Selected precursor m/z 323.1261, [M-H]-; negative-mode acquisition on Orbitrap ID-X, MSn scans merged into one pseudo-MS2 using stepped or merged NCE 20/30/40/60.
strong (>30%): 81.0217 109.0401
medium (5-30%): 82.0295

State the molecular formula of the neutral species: C16H16N6O2. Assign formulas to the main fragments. 109.0401 C5H5N2O-. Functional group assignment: amide, pyridine, pyrazole. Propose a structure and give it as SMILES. N(Cc1ccnc(-c2cnn(C)c2)c1)C(=O)Cn1ncccc1=O.
